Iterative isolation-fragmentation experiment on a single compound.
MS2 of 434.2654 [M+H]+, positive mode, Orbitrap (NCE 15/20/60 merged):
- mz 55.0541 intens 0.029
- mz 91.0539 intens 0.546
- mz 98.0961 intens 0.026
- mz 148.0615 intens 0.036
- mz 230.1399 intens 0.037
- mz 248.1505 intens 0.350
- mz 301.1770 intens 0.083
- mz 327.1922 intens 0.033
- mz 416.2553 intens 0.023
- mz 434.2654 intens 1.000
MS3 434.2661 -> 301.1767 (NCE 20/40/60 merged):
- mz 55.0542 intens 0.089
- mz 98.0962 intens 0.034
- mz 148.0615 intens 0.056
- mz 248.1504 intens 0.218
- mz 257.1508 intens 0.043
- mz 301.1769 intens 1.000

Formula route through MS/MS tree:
C24H32N7O+ -(C9H11N)-> C15H21N6O+
Give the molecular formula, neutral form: C24H31N7O
Enter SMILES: CC1CCN(c2nc(C(=O)N3CCN(Cc4ccccc4)CC3)nc3c2cnn3C)CC1
